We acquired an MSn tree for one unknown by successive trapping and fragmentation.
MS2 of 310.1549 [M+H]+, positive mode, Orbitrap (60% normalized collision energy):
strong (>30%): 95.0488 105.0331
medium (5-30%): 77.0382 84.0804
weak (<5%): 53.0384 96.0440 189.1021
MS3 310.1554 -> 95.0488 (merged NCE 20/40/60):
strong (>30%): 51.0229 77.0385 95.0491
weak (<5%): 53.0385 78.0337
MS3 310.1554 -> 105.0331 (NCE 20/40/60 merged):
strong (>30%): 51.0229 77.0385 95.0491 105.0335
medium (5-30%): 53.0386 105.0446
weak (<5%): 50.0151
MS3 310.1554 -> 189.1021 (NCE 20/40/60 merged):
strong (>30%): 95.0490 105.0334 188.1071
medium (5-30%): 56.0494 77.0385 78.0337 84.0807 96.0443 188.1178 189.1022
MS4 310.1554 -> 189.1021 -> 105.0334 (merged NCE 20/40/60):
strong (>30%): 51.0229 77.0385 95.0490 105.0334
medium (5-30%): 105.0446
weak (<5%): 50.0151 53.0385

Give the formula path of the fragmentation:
C18H20N3O2+ -(C12H13N3O)-> C6H7O+
C18H20N3O2+ -(C11H15N3O)-> C7H5O+
C18H20N3O2+ -(C7H7NO)-> C11H13N2O+ -(C4H8N2)-> C7H5O+
- So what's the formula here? C18H19N3O2
- What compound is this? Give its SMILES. O=C(NC1CCCN(C(=O)c2ccccc2)C1)c1ccccn1
